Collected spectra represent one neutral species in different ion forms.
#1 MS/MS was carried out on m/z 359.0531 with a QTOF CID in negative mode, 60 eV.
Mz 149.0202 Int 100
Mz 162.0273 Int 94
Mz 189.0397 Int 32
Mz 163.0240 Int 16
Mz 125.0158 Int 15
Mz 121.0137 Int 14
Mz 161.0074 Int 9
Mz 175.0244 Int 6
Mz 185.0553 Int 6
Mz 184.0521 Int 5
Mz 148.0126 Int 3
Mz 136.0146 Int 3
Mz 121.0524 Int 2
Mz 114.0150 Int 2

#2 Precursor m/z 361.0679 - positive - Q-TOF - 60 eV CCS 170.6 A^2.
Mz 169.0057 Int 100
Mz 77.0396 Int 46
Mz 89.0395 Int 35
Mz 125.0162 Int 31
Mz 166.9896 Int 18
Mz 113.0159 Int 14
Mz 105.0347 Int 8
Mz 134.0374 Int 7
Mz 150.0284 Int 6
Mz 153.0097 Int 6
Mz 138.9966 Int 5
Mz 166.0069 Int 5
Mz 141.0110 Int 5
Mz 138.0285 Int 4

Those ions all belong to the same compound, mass 360.0604 from 359.0531 as [M-H]-, 360.0606 from 361.0679 as [M+H]+.
Question: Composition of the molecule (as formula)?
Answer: C14H12ClF3N4O2
Question: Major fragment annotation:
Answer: from the [M+H]+ precursor, 169.0057 C8H6ClO2+; 166.9896 C8H4ClO2+; 150.0284 C4H3F3N3+; 138.0285 C3H3F3N3+
Question: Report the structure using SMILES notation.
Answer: O=C(O)c1cccc(Cl)c1CN1CCn2c(nnc2C(F)(F)F)C1
